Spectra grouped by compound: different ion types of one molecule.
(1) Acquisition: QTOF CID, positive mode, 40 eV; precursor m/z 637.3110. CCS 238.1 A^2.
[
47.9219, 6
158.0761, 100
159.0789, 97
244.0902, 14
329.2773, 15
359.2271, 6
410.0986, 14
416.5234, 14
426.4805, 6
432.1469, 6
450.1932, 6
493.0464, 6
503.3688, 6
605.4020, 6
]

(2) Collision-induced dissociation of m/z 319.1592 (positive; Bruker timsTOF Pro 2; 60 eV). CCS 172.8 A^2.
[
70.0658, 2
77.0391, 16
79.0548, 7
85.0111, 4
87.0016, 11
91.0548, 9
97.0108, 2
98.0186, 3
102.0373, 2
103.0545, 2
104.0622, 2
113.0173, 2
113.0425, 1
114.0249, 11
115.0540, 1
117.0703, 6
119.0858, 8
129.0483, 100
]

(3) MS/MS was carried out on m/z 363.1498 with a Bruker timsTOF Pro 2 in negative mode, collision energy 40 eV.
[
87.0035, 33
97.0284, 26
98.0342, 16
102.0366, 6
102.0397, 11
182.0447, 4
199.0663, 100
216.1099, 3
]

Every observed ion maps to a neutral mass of 318.1519 from 637.3110 as [2M+H]+; 318.1519 from 319.1592 as [M+H]+; 318.1516 from 363.1498 as [M+HCOO]-.
Molecular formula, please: C16H22N4OS. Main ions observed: from the [M+HCOO]- precursor, 199.0663 C7H11N4OS-, 87.0035 C2H3N2S-. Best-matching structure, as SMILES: Cc1ccccc1CCNC(=O)NCc1nnc(C(C)C)s1.
